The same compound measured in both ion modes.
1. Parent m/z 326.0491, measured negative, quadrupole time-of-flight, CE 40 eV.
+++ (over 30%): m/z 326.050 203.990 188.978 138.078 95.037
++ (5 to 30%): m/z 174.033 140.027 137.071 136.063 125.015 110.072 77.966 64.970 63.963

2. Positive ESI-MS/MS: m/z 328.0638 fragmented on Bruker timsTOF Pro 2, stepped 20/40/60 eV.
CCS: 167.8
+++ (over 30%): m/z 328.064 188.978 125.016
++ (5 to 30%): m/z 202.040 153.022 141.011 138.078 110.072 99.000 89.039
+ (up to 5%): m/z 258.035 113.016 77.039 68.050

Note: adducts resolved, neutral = 327.0564 from 326.0491 as [M-H]-; 327.0565 from 328.0638 as [M+H]+.
Elemental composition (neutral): C12H14ClN5O2S. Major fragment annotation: from the [M+H]+ precursor, 202.040 C5H8N5O2S+; 188.978 C7H6ClO2S+; 125.016 C7H6Cl+; 110.072 C5H8N3+; 89.039 C7H5+. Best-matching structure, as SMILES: Cc1ccc(S(=O)(=O)N2CCC(c3nn[nH]n3)C2)c(Cl)c1.
